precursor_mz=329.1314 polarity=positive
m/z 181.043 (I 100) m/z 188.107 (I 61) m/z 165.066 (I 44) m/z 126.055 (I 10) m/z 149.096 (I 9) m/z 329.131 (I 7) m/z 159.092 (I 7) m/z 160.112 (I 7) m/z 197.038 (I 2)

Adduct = [M+H]+
Neutral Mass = 328.1245
Candidate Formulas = C10H16N8O5 (-0.7 ppm), C18H20N2O2S (-1.3 ppm), C18H17F5 (-2.8 ppm), C15H21FN2O3S (-4.8 ppm); 28 CHNOPSFCl formulas within 5 ppm
Formula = C18H20N2O2S
Precursor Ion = C18H21N2O2S+
Fragments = 181.043 C8H9N2OS+; 149.096 C10H13O+
Groups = methoxy; benzene ring; pyridine
Smiles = COc1cccc(N(C)C(=S)Oc2ccc3c(c2)CCCC3)n1
Name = Liranaftate
Instrument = Orbitrap ID-X
Collision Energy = NCE 20
